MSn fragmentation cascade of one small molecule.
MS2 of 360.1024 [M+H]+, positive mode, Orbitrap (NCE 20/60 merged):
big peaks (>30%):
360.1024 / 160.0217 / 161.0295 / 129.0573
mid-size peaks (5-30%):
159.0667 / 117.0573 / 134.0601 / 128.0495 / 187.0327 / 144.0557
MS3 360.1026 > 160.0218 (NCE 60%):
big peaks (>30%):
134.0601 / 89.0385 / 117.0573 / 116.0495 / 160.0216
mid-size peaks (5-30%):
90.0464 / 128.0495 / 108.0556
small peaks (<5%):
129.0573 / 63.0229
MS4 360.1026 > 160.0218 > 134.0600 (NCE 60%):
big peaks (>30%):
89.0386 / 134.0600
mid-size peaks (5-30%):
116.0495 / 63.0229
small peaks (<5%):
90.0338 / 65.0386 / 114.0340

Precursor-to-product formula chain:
C18H14N7S+ -(C9H8N6)-> C9H6NS+
MolecularFormula:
C18H13N7S
Based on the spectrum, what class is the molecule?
Organosulfur compounds > Thioethers > Aryl thioethers
Write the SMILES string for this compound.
n1c(-c2cnn(C)c2)ccc2nnc(Sc3ccc4ncccc4c3)n12
